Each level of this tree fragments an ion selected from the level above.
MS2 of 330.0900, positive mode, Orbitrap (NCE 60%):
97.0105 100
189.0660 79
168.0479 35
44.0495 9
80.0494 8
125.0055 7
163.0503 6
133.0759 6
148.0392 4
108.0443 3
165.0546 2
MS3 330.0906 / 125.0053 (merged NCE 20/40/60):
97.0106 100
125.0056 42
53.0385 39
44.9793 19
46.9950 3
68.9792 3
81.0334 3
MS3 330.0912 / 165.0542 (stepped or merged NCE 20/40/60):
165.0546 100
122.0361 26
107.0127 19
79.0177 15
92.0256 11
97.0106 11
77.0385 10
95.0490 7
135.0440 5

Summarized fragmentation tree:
C16H16N3O3S+, minus C10H11N3O2 gives C6H5OS+
1. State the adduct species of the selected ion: [M+H]+
2. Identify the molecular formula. C16H15N3O3S
3. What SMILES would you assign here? c1ccc(CC(=O)NCCn2nc(-c3ccco3)ccc2=O)s1
